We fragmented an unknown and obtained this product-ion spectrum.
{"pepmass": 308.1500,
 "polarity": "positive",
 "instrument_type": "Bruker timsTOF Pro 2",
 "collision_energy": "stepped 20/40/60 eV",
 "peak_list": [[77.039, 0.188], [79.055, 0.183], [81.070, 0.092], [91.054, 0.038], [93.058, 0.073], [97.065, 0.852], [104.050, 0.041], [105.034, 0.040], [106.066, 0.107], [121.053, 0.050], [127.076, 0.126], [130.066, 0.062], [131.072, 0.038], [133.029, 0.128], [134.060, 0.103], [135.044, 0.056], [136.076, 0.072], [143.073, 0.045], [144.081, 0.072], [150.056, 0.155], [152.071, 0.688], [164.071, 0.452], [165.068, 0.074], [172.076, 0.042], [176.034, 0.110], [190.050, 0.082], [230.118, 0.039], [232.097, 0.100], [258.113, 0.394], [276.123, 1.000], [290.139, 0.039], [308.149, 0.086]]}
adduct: [M+H]+
neutral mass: 307.1420
neutral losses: CH4O (methanol) to 276.123
diagnostic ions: 77.039 = phenyl
formula: C16H21NO5
rdbe: 7
smiles: COCc1cc(NC(=O)C2CCOC(C)C2)cc(C(=O)O)c1
